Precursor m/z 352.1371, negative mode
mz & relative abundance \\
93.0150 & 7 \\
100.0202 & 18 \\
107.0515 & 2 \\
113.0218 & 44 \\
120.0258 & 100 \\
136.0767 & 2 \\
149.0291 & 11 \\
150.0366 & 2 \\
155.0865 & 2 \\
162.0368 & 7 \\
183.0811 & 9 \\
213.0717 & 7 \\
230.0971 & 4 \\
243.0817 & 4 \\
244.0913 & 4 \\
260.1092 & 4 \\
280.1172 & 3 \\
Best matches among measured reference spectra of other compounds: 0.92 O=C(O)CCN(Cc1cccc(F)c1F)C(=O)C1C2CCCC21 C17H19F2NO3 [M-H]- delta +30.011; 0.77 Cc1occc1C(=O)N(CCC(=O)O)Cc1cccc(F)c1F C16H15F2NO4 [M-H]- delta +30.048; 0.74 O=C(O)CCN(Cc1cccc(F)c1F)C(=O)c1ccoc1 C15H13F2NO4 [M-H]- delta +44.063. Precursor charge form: [M-H]-. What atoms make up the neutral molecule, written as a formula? C18H21F2NO4. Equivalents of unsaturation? 8. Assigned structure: O=C(O)CCN(Cc1cccc(F)c1F)C(=O)C1CC12CCOCC2. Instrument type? Bruker timsTOF Pro 2. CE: 40 eV. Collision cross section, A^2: 181.4.
